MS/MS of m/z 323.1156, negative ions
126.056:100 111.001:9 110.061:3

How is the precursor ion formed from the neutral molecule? [M-H]-. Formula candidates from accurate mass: C10H16N10OS (-0.2 ppm), C14H17FN4O4 (-1.6 ppm), C16H21ClN2O3 (-3.7 ppm), C10H21FN6OS2 (+8.2 ppm); 49 CHNOPSFCl formulas within 10 ppm. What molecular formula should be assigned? C16H21ClN2O3. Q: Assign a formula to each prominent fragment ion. 126.056 C6H8NO2-; 111.001 C6H4Cl-; 110.061 C6H8NO-. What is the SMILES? CC(c1ccc(Cl)cc1)N(C)C(=O)CN1CCCC1C(=O)O. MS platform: Bruker timsTOF Pro 2. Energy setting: 40 eV. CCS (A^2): 177.1.
